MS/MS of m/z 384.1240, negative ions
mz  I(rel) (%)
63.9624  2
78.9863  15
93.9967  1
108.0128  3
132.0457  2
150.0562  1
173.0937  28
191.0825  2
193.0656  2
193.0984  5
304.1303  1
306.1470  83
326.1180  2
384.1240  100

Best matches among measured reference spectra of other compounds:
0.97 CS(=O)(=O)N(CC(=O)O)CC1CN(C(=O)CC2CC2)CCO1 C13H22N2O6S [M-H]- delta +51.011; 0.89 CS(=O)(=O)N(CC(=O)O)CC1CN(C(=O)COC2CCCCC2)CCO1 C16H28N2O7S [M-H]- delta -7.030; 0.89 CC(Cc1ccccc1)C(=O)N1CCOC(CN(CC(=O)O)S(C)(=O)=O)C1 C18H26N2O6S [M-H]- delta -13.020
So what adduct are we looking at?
[M-H]-
Theoretical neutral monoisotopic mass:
385.1308
Deduce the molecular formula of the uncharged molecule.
C16H23N3O6S
Proposed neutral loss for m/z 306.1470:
CH2O2S
Structure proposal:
CS(=O)(=O)N(CC(=O)O)CC1CN(C(=O)CCc2ccncc2)CCO1
Which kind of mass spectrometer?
Bruker timsTOF Pro 2
CE:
20/40/60 eV combined
Collision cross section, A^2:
184.5
